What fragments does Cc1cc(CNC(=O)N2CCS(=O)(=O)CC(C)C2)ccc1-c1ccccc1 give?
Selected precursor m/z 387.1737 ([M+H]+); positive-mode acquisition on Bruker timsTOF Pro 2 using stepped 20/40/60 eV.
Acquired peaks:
81.001:3 135.048:4 164.074:37 165.071:14 166.078:12 181.102:100
Collision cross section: 284.1
